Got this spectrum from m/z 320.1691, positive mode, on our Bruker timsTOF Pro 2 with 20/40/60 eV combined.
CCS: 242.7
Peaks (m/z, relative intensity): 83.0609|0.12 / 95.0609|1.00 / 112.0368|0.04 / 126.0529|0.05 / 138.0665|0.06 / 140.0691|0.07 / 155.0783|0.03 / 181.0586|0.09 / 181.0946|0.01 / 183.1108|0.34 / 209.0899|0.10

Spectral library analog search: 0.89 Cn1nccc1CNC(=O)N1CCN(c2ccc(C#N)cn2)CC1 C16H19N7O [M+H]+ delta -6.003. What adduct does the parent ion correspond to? [M+H]+. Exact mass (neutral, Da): 319.1620. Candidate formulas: C15H26FNO3S (+0.3 ppm), C13H20F3N5O (-0.5 ppm), C16H19F2N5 (+3.0 ppm), C12H24F3NO5 (+3.7 ppm); 23 CHNOPSFCl formulas within 10 ppm. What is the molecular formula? C13H20F3N5O. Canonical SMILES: Cn1cc(CNC(=O)N2CCCN(CC(F)(F)F)CC2)cn1. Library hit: N-[(1-methyl-1H-pyrazol-4-yl)methyl]-4-(2,2,2-trifluoroethyl)-1,4-diazepane-1-carboxamide.
